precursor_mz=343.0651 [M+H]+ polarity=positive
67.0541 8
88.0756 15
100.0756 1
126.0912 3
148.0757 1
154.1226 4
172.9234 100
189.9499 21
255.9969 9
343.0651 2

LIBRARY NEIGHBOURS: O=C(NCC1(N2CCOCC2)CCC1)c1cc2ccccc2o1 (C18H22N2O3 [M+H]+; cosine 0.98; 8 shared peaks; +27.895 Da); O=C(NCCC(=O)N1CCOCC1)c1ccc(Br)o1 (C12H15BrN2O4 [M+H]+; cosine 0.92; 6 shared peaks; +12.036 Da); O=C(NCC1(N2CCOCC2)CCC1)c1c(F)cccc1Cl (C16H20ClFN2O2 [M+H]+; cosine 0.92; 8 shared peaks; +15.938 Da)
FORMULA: C14H19BrN2O3
NEUTRAL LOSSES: C4H9NO (morpholine) to 255.9969
RDBE: 6
GROUPS: amide, tertiary amine, morpholine, furan, aryl bromide
SMILES: O=C(NCC1(N2CCOCC2)CCC1)c1ccc(Br)o1
INSTRUMENT: Orbitrap ID-X
COLLISION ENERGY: NCE 45
